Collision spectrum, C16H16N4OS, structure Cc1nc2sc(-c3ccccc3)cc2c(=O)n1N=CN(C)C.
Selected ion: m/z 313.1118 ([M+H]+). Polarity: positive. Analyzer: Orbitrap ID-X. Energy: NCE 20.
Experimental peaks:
- SMALL PEAKS [0-5%]: 242.0509 [C13H10N2OS+] 243.0580 [C13H11N2OS+] 268.0881 270.1067
- MID-SIZE PEAKS [5-30%]: 200.0163 241.0428 [C13H9N2OS+]
- BIG PEAKS [30-100%]: 268.0535 [C14H10N3OS+] 313.1111 [C16H17N4OS+]
